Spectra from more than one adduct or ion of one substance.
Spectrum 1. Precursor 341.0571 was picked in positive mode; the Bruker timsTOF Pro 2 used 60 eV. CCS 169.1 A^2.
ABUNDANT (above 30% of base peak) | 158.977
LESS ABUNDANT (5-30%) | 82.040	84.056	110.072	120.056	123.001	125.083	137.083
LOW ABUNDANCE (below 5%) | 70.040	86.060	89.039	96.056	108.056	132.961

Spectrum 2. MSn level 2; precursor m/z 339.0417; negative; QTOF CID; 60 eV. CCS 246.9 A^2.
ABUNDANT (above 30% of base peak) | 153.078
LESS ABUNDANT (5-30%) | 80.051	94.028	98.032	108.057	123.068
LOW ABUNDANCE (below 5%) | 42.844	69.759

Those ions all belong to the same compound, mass 340.0498 from 341.0571 as [M+H]+, 340.0490 from 339.0417 as [M-H]-.
Question: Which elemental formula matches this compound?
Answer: C14H14Cl2N4O2
Question: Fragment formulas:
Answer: from the [M-H]- precursor, 153.078 C6H9N4O-, 123.068 C5H7N4-, 108.057 C5H6N3-, 94.028 C5H4NO-, 80.051 C5H6N-
Question: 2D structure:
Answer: O=C(Cc1cc(Cl)ccc1Cl)NC1CCOC1c1ncn[nH]1
